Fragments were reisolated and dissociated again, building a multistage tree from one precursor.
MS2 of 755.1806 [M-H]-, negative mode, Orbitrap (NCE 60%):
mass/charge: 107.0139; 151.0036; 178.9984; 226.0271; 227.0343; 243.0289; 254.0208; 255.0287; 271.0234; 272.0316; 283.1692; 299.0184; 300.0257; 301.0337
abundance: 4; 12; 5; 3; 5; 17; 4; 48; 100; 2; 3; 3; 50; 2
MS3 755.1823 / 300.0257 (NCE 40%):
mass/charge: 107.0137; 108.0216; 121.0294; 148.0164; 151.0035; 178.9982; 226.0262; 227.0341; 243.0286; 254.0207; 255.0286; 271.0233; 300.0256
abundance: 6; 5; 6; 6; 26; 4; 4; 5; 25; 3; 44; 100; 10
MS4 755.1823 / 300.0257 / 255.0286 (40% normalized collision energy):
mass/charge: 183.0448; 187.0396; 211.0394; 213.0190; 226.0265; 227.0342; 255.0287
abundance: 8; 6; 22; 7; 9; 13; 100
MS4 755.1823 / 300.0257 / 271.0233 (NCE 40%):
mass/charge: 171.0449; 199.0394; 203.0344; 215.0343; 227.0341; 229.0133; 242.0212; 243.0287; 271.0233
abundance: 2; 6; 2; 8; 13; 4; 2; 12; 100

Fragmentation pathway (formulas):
C36H35O18-, minus C21H27O11 gives C15H8O7-, minus CHO2 gives C14H7O5-
C36H35O18-, minus C21H27O11 gives C15H8O7-, minus CHO gives C14H7O6-
formula: C36H36O18
smiles: OC1C(C)OC(OCC2OC(Oc3c(-c4ccc(O)c(O)c4)oc4cc(O)cc(O)c4c3=O)C(O)C(O)C2OC(=O)C=Cc2ccc(O)cc2)C(O)C1O
name: Variabiloside E
main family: Rubiaceae
